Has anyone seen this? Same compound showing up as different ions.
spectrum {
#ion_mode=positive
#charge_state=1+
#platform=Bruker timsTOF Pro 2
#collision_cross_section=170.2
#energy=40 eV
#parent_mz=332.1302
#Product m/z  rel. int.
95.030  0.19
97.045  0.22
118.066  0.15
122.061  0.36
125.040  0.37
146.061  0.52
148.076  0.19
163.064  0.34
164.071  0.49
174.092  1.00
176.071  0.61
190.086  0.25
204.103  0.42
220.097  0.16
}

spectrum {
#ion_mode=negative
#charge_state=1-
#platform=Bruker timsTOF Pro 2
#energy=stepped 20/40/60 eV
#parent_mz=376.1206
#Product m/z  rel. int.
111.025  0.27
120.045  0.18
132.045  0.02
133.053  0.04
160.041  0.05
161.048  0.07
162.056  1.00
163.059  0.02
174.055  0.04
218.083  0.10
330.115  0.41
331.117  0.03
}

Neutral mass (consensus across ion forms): 331.1229 from 332.1302 as [M+H]+; 331.1224 from 376.1206 as [M+HCOO]-
{"formula": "C18H18FNO4", "fragments": "from the [M+H]+ precursor, 190.086 C11H12NO2+, 176.071 C10H10NO2+, 174.092 C11H12NO+, 164.071 C9H10NO2+, 125.040 C7H6FO+", "smiles": "Fc1ccc(OCC(O)COc2ccc3c(c2)NC(=O)CC3)cc1"}
